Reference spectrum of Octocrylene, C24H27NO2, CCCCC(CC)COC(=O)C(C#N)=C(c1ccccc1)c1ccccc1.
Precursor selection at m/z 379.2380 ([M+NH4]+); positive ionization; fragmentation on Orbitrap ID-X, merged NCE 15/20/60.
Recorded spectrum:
peak,Product m/z,Height,Ion
1,57.0697,6,C4H9+
2,71.0852,5,C5H11+
3,105.0334,19,
4,177.0698,7,C14H9+
5,195.0803,2,C14H11O+
6,203.0727,5,C15H9N+
7,204.0807,22,C15H10N+
8,232.0755,19,C16H10NO+
9,250.0859,100,C16H12NO2+
